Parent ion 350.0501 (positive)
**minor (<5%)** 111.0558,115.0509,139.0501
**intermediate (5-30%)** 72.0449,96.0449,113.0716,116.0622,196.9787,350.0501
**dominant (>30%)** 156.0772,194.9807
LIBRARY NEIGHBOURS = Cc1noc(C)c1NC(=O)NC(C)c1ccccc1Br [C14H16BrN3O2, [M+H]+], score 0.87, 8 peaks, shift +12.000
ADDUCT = [M+H]+
NEUTRAL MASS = 349.0426
FORMULA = C15H16BrN3O2
FRAGMENTS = 194.9807 C9H8Br+; 156.0772 C6H10N3O2+; 72.0449 C3H6NO+
GROUPS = urea; benzene ring; aryl bromide
SMILES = Cc1cc(CNC(=O)NC2CCc3c(Br)cccc32)on1
NAME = 1-(4-bromo-2,3-dihydro-1H-inden-1-yl)-3-[(3-methyl-1,2-oxazol-5-yl)methyl]urea
INSTRUMENT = Bruker timsTOF Pro 2
COLLISION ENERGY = 20 eV
CCS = 173.2
